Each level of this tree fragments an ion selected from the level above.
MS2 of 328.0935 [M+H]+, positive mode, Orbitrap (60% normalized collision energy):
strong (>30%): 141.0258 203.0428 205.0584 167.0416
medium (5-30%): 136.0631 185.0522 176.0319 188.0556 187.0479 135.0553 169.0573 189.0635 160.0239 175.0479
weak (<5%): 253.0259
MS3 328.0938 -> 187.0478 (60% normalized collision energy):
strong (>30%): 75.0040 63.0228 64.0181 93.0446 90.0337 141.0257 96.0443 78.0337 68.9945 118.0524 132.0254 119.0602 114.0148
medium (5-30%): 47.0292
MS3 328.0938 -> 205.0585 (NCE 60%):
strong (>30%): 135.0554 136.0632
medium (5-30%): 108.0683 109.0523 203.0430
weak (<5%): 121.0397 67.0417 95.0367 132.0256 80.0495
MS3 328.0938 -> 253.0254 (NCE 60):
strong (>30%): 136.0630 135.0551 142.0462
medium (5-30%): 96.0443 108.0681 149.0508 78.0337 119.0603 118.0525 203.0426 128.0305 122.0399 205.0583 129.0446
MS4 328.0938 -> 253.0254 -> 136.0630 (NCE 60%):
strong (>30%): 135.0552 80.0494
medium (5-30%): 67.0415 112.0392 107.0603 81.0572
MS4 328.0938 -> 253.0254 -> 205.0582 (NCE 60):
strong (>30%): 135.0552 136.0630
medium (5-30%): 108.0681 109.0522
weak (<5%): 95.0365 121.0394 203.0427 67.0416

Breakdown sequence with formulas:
C11H17F3N3O3S+ -(C3H11NO3S)-> C8H6F3N2+
C11H17F3N3O3S+ -(C3H9NO2S)-> C8H8F3N2O+
C11H17F3N3O3S+ -(C3H9NO)-> C8H8F3N2O2S+ -(OS)-> C8H8F3N2O+
Question: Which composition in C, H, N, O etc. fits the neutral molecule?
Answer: C11H16F3N3O3S
Question: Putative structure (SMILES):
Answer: CCNS(=O)(=O)c1ccc(C(F)(F)F)nc1NCCOC
